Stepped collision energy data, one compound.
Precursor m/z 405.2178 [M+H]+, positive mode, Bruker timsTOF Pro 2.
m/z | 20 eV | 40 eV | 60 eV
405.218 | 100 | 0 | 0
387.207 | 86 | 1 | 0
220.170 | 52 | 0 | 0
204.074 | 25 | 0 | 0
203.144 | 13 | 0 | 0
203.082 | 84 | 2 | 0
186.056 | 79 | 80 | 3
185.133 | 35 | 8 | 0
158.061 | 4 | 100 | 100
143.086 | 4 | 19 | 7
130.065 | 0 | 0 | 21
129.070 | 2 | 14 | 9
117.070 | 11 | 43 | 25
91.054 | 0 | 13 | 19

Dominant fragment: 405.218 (C25H29N2O3+) at low energy, 158.061 (C10H8NO+) at high energy.
{"fragments": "387.207 C25H27N2O2+, 220.170 C14H22NO+, 203.144 C14H19O+, 203.082 C11H11N2O2+, 186.056 C11H8NO2+, 185.133 C14H17+, 158.061 C10H8NO+, 143.086 C11H11+", "formula": "C25H28N2O3", "smiles": "O=C(Cc1cc2ccccc2[nH]c1=O)NC(c1ccccc1)C1(CO)CCCCC1"}
